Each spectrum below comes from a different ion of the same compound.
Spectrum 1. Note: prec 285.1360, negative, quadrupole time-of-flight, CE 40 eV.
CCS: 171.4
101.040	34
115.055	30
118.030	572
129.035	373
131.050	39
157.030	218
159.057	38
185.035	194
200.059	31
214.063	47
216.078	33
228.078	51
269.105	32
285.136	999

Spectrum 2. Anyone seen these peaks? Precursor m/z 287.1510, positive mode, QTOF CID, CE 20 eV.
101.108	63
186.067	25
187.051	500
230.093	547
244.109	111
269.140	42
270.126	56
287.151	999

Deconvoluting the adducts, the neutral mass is 286.1433 from 285.1360 as [M-H]-, 286.1437 from 287.1510 as [M+H]+.
{"formula": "C15H18N4O2", "fragments": "from the [M+H]+ precursor, 270.126 C15H16N3O2+; 244.109 C13H14N3O2+; 230.093 C12H12N3O2+; 187.051 C10H7N2O2+; 101.108 C5H13N2+", "smiles": "CC1CN(C(=O)c2cc(-c3ccccc3O)[nH]n2)CCN1", "name": "2-{3-[(3R)-3-methylpiperazine-1-carbonyl]-1H-pyrazol-5-yl}phenol"}
